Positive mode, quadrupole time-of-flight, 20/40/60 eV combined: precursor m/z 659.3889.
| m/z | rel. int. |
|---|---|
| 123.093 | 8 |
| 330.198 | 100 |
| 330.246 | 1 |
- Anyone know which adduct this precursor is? [2M+H]+
- What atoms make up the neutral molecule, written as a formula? C19H24FN3O
- What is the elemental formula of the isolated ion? C38H49F2N6O2+
- Main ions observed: 330.198 C19H25FN3O+
- Structure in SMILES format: Cc1n[nH]c(C)c1C(C)C(=O)N1CC(c2ccc(F)cc2)CC1C
- Record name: 2-(3,5-dimethyl-1H-pyrazol-4-yl)-1-[4-(4-fluorophenyl)-2-methylpyrrolidin-1-yl]propan-1-one
